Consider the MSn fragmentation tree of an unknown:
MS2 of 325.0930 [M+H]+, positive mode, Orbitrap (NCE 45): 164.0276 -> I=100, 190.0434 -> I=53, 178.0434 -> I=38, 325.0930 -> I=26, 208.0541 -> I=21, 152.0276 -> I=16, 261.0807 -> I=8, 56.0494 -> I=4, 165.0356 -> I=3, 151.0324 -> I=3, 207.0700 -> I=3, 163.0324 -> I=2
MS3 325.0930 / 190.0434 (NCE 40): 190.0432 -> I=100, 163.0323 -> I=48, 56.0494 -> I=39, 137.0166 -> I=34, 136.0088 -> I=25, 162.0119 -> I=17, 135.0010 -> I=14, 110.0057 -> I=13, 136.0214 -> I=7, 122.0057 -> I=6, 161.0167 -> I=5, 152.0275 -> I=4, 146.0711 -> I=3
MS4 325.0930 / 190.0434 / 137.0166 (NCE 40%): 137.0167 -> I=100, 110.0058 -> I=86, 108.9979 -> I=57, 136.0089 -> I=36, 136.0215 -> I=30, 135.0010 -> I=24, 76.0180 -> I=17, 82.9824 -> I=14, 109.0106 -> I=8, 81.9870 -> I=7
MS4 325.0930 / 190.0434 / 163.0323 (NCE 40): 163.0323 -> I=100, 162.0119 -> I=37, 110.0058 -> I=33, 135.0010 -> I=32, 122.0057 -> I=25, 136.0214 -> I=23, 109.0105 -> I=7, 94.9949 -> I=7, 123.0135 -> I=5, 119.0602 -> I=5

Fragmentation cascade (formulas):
C14H15F2N4OS+, minus C5H7F2NO gives C9H8N3S+, minus C3H3N gives C6H5N2S+
C14H15F2N4OS+, minus C5H7F2NO gives C9H8N3S+, minus CHN gives C8H7N2S+
{"formula": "C14H14F2N4OS", "smiles": "O=C(NC1CN(c2ncnc3ccsc23)C1)C1CC(F)(F)C1"}
